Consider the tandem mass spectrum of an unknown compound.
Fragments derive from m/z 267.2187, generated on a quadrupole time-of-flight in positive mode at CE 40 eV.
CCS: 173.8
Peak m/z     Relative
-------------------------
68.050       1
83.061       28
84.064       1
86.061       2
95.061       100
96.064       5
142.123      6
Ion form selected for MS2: [M+H]+
What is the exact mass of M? 266.2107
Assign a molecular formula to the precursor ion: C14H27N4O+
Based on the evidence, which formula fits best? C14H26N4O
Hydrogen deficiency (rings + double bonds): 4
Which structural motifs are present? secondary amine; tertiary amine; morpholine; imidazole
Best-matching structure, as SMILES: CC(C)CN1CCOC(CNCc2cncn2C)C1
Exam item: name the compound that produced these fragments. [(1-methyl-1H-imidazol-5-yl)methyl]({[4-(2-methylpropyl)morpholin-2-yl]methyl})amine
